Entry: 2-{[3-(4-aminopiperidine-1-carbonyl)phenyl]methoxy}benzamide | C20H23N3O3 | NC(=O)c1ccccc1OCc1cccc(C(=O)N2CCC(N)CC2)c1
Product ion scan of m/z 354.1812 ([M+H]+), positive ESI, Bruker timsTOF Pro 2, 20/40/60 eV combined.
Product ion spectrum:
82.066(28.5) = C5H8N+;91.055(57.3) = C7H7+;119.050(100.0) = C8H7O+;134.061(8.8) = C8H8NO+;162.092(11.2) = C10H12NO+;217.134(57.8) = C13H17N2O+;337.155(19.5) = C20H21N2O3+;354.182(74.9) = C20H24N3O3+
